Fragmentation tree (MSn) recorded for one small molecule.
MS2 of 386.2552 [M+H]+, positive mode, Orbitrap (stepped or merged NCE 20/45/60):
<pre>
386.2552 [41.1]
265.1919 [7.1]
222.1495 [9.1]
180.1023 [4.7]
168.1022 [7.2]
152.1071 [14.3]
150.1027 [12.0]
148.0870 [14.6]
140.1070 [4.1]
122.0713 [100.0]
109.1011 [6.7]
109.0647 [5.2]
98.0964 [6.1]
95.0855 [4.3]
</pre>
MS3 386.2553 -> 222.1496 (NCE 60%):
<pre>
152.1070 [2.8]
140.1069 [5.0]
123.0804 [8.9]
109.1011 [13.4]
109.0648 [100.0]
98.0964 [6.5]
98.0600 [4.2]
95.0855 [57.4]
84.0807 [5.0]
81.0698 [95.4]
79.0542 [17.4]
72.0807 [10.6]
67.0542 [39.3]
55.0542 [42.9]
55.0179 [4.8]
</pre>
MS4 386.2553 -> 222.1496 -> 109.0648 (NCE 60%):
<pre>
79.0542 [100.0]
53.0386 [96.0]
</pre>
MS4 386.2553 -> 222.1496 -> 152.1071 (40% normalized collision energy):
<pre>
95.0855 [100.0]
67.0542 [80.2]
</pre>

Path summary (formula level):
C21H32N5O2+ -(C8H12N4)-> C13H20NO2+ -(C6H11NO)-> C7H9O+
C21H32N5O2+ -(C8H12N4)-> C13H20NO2+ -(C4H6O)-> C9H14NO+
formula	C21H31N5O2
class	Organoheterocyclic compounds > Diazinanes > Piperazines
smiles	O=C1CC2(CCCC2)CC(=O)N1CCCCN1CCN(c2ncccn2)CC1
name	buspirone
